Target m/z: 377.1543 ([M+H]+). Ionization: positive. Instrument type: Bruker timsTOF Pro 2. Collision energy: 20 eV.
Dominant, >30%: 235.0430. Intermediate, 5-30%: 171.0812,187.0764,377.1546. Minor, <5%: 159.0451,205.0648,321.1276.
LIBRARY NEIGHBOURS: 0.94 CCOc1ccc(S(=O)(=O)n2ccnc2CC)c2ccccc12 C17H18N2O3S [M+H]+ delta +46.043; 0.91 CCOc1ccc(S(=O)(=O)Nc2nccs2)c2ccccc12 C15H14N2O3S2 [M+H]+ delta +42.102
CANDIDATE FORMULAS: C16H31ClF2OS2 (-0.7 ppm), C19H24N2O4S (+3.6 ppm), C12H25FN2O10 (-6.1 ppm), C16H20N6O5 (-6.6 ppm); 111 CHNOPSFCl formulas within 10 ppm
FORMULA: C19H24N2O4S
PRECURSOR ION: C19H25N2O4S+
FRAGMENTS: 321.1276 C16H21N2O3S+, 235.0430 C12H11O3S+, 171.0812 C12H11O+
RDBE: 9
SMILES: CCOc1ccc(S(=O)(=O)NC2CCN(C(=O)CC)C2)c2ccccc12
